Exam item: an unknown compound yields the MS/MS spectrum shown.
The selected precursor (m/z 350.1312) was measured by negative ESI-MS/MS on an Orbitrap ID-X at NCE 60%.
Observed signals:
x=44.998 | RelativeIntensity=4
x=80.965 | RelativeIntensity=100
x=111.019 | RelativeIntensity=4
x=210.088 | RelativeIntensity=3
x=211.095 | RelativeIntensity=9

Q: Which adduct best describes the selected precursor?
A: [M+Cl]-
Q: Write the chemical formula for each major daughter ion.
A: 210.088 C9H12N3O3-
Q: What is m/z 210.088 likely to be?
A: C9H12N3O3-
Q: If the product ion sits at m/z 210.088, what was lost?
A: C5H13ClS
Q: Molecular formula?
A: C14H25N3O3S
Q: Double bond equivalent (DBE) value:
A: 4
Q: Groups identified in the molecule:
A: amide; thioether
Q: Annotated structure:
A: N1(C(=O)C(C)(C)C)CSCC1C(=O)NCCCNC(C)=O
